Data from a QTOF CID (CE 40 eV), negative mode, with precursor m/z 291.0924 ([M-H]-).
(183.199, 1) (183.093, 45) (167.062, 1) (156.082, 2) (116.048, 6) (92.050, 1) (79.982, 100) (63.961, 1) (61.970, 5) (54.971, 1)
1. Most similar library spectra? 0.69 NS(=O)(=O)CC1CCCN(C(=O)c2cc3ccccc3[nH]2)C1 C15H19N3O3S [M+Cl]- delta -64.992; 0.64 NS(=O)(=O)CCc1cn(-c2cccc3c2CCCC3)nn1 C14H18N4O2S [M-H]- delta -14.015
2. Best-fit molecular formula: C13H16N4O2S
3. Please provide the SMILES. NS(=O)(=O)NCc1nn(-c2ccccc2)c2c1CCC2
